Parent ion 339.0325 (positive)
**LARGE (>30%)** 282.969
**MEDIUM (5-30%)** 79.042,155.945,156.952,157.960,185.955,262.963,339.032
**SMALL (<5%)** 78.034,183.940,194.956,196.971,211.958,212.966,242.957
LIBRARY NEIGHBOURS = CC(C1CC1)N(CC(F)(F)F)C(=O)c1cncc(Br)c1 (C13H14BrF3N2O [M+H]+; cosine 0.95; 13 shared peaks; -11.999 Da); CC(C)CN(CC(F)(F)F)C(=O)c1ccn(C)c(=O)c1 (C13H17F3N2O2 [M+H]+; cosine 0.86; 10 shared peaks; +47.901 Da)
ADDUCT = [M+H]+
FORMULA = C12H14BrF3N2O
SMILES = CC(C)(C)N(CC(F)(F)F)C(=O)c1cncc(Br)c1
INSTRUMENT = Bruker timsTOF Pro 2
COLLISION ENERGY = 20/40/60 eV combined
CCS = 166.0
